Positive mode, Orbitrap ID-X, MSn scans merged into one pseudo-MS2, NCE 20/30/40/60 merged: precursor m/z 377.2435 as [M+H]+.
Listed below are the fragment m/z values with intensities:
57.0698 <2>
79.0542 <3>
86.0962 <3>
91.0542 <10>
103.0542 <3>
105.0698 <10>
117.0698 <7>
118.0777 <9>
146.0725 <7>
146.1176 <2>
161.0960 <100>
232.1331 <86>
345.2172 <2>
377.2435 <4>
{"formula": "C21H32N2O4", "precursor_ion": "C21H33N2O4+", "diagnostic_ions": "86.0962 = leucine/isoleucine immonium; 57.0698 = butyl cation", "smiles": "COC(=O)C(CC(C)C)NC(=O)CCNC(=O)c1ccc(C(C)(C)C)cc1"}
